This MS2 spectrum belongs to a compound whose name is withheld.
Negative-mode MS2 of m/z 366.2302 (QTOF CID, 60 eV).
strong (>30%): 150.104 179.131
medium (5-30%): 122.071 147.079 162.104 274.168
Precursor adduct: [M-H]-. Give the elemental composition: C21H29N5O. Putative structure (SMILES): CCc1nc(C2CCN(C(=O)C3CCCN3Cc3ccccc3)CC2)n[nH]1. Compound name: 1-(1-benzylpyrrolidine-2-carbonyl)-4-(5-ethyl-1H-1,2,4-triazol-3-yl)piperidine.
